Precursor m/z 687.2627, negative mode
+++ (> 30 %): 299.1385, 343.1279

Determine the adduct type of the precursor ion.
[2M-H]-
Candidate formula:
C16H19F3N2O3
Annotated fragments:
343.1279 C16H18F3N2O3-
Which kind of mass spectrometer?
Bruker timsTOF Pro 2
Collision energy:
20 eV
CCS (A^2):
249.2
